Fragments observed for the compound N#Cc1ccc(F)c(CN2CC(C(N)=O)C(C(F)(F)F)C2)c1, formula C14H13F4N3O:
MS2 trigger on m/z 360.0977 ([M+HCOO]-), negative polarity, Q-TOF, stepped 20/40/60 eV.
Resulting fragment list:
strong (>30%): 294.0862 [C14H11F3N3O-] 274.0798 [C14H10F2N3O-]
medium (5-30%): 234.0672 207.0590 206.0485 206.0443 198.0677 [C11H8N3O-] 198.0650 157.0412 156.0368 92.0155 68.9996
